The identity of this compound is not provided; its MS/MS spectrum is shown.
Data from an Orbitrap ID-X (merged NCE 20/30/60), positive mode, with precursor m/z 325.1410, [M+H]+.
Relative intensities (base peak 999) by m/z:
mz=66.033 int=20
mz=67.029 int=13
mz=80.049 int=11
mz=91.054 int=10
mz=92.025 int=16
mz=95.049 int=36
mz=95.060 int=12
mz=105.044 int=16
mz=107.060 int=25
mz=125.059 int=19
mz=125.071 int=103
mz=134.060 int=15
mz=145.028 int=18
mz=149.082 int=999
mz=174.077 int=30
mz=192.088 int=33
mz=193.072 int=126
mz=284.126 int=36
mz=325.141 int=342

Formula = C16H16N6O2
Smiles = COc1cccc(C=NNC(=O)c2nc3nc(C)cc(C)n3n2)c1
